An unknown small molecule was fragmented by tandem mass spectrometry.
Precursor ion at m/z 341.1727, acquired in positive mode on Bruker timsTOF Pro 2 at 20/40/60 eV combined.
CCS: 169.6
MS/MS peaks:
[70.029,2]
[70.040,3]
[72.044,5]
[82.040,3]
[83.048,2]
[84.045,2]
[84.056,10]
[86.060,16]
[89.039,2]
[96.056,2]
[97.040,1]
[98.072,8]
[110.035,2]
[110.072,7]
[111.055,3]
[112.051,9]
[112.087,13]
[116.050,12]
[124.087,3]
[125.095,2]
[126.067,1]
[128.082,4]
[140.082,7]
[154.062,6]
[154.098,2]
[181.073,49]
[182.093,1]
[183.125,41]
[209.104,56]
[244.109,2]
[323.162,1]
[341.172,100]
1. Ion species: [M+H]+
2. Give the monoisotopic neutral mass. 340.1648
3. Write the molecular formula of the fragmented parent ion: C17H21N6O2+
4. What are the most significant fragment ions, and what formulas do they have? 209.104 C9H13N4O2+; 183.125 C8H15N4O+; 181.073 C7H9N4O2+; 112.087 C5H10N3+; 86.060 C4H8NO+
5. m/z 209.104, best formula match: C9H13N4O2+
6. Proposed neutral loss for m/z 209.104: C8H8N2
7. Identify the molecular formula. C17H20N6O2
8. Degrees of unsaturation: 11
9. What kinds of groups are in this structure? nitrile, urea, benzene ring, morpholine
10. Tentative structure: CCn1cnnc1C1CN(C(=O)NCc2cccc(C#N)c2)CCO1
